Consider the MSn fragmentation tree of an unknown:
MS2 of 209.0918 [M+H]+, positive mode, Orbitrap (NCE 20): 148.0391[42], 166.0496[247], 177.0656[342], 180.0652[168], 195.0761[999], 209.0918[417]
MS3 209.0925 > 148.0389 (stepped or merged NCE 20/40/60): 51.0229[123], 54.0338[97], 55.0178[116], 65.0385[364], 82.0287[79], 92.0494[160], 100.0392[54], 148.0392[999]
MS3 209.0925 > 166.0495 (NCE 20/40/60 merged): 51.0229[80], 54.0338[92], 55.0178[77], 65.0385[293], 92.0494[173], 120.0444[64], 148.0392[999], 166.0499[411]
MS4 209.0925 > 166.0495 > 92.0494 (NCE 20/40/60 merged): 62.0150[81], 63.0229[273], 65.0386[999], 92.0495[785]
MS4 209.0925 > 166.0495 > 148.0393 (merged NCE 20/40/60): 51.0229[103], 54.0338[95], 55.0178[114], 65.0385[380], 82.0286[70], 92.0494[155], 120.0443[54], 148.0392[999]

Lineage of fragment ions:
C10H13N2O3+ -(C2H7NO)-> C8H6NO2+
C10H13N2O3+ -(C2H5N)-> C8H8NO3+ -(C2H2O3)-> C6H6N+
C10H13N2O3+ -(C2H5N)-> C8H8NO3+ -(H2O)-> C8H6NO2+
formula	C10H12N2O3
smiles	COC(=O)c1c[nH]c2c(c1=O)CNCC2
